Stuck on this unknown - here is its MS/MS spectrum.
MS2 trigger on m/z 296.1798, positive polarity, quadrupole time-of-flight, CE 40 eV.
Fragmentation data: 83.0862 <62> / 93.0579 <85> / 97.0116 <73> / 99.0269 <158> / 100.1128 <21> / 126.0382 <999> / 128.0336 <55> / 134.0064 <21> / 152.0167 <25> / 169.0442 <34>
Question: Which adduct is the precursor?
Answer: [M+H]+
Question: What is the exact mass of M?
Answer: 295.1718
Question: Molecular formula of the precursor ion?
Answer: C15H26N3OS+
Question: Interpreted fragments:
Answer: 126.0382 C6H8NS+; 99.0269 C5H7S+; 93.0579 C6H7N+
Question: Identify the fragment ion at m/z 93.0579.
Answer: C6H7N+
Question: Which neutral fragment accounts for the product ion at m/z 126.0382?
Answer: C9H18N2O
Question: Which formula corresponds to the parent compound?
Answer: C15H25N3OS
Question: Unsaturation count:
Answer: 5
Question: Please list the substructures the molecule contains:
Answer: tertiary amine, urea, thiophene
Question: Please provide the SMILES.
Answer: N(CC(c1cccs1)N(C)C)C(=O)NC(C)(C)C1CC1
